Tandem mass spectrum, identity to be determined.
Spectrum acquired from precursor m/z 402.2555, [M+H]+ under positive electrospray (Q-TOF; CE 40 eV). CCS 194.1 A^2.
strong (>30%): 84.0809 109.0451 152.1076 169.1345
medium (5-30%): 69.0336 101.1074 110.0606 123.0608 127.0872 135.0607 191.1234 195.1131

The [M+H]+ assignment implies a neutral mass of 402.2555 - 1.0073 = 401.2482 Da.
Of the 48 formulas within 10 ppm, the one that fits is C23H32FN3O2 (+0.9 ppm, RDBE 9).
Product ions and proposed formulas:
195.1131 C10H15N2O2+, loss of C13H18FN
169.1345 C9H17N2O+, loss of C14H16FNO
152.1076 C9H14NO+, loss of C14H19FN2O
127.0872 C6H11N2O+, loss of C17H22FNO
123.0608 C8H8F+, loss of C15H25N3O2
110.0606 C6H8NO+, loss of C17H25FN2O
109.0451 C7H6F+, loss of C16H27N3O2; fluorobenzyl
101.1074 C5H13N2+, loss of C18H20FNO2
84.0809 C5H10N+, loss of C18H23FN2O2; tetrahydropyridinium (piperidine type)
Fragment-to-structure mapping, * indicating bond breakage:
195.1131 *C(=O)NC1CCN(C(=O)C2CC2)CC1
169.1345 *NC1CCN(C(=O)C2CC2)CC1
152.1076 *C1CCN(C(=O)C2CC2)CC1
101.1074 *NC1CCN(*)CC1
These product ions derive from O=C(NCC1(c2cccc(F)c2)CCCCC1)NC1CCN(C(=O)C2CC2)CC1, molecular formula C23H32FN3O2.
